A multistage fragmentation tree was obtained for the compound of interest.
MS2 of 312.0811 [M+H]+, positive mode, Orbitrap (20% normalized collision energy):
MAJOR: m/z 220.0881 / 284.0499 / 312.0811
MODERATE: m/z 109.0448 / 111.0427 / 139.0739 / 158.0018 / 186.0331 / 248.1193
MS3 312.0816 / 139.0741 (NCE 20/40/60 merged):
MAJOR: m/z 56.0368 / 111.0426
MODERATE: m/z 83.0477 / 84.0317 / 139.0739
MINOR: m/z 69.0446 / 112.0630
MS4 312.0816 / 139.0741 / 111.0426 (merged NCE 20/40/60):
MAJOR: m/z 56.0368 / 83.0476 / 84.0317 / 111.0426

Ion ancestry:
C13H15FN3O3S+, minus C7H6FO2S gives C6H9N3O+, minus C2H4 gives C4H5N3O+
{"formula": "C13H14FN3O3S", "smiles": "CCOc1ncc(NS(=O)(=O)Cc2ccccc2F)cn1"}
